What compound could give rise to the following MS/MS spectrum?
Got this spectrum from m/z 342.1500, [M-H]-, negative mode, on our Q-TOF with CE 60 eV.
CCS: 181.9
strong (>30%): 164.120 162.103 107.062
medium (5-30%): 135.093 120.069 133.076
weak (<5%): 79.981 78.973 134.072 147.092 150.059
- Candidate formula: C15H25N3O4S
- Functional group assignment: carboxylic acid; sulfonamide; piperidine; imidazole
- Tentative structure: Cc1nc(C2CCN(S(=O)(=O)CCC(C)C)CC2)[nH]c1C(=O)O
